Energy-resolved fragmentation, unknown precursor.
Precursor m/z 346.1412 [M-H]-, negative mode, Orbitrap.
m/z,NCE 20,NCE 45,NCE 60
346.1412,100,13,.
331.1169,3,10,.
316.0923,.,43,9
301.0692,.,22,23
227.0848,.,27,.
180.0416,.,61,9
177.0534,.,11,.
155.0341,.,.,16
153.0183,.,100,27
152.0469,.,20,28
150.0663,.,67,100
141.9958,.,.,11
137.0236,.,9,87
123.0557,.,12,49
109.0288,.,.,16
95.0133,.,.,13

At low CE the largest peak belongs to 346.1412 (C17H20N3O5-); by high CE, 150.0663 (C7H8N3O-) is largest.
fragments	331.1169 C16H17N3O5-, 316.0923 C15H14N3O5-, 150.0663 C7H8N3O-, 123.0557 C6H7N2O-
formula	C17H21N3O5
smiles	COc1cc(C(=O)NCc2nc(=O)c(C)c(C)[nH]2)cc(OC)c1OC
